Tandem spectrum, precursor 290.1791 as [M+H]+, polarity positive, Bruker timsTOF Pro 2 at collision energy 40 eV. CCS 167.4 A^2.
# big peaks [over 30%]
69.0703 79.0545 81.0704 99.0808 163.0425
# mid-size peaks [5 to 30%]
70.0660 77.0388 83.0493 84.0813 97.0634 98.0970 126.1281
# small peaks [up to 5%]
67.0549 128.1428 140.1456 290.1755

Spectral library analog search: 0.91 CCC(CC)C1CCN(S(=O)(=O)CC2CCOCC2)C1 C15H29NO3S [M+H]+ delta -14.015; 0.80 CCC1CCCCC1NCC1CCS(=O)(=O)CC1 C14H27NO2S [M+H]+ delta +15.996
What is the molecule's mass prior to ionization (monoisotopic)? 289.1712
What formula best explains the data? C14H27NO3S
Please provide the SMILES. CCC1CCCCCN1S(=O)(=O)CC1CCOCC1
